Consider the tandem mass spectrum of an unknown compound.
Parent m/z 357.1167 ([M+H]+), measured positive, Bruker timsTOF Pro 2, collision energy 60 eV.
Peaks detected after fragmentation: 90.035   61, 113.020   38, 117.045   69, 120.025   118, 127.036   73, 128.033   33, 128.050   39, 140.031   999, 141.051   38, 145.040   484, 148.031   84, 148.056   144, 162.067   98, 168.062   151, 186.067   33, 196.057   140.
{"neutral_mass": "356.1085", "formula": "C18H14F2N4O2", "smiles": "c1ccc(F)c(N2CC(Nc3nc4ccccc4c(=O)[nH]3)CC2=O)c1F"}
